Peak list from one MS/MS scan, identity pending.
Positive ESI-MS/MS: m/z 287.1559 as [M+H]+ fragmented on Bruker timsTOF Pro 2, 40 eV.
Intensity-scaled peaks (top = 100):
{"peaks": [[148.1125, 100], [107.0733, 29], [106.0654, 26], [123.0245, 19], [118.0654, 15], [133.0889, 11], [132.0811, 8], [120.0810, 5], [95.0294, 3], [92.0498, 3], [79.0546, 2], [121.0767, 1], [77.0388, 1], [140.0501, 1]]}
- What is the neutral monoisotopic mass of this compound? 286.1481
- Can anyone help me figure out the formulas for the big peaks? 148.1125 C10H14N+; 133.0889 C9H11N+; 123.0245 C7H4FO+; 107.0733 C7H9N+; 106.0654 C7H8N+
- Fragment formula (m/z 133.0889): C9H11N+
- Precursor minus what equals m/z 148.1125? C7H6FNO
- What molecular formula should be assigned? C17H19FN2O
- Which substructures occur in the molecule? amide, benzene ring, pyridine, aryl fluoride
- Structure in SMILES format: Cc1cccnc1C(NC(=O)c1ccccc1F)C(C)C
- Identity: 2-fluoro-N-[2-methyl-1-(3-methylpyridin-2-yl)propyl]benzamide
